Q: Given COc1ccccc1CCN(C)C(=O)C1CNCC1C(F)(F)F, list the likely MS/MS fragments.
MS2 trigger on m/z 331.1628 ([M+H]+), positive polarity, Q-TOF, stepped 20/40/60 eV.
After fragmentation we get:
intense: [331.1633 [C16H22F3N2O2+], 135.0817]
moderate: [302.1373 [C15H19F3NO2+], 178.1238, 166.0487 [C6H7F3NO+], 138.0536 [C5H7F3N+], 137.0223 [C5H4F3O+], 105.0707, 103.0551, 79.0551]
faint: [120.0577, 109.0269 [C4H4F3+], 98.0408, 77.0396]
Collision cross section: 166.4
